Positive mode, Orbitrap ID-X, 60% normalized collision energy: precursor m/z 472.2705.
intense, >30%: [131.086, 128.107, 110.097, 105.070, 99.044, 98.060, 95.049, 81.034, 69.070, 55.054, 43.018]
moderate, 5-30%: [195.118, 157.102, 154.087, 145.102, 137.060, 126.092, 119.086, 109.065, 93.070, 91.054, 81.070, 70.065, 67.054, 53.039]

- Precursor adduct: [M+H-2H2O]+
- Exact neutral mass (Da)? 507.2832
- What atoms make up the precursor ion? C27H38NO6+
- Is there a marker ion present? 69.070 = prenyl cation
- Elemental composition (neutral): C27H41NO8
- Elucidated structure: CC(=O)OC(C)C=CC(=O)NC1CC(C)C(CC=C(C)C=CC2OC(C)(O)CC3(CO3)C2O)OC1C
- Producer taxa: Burkholderia thailandensis
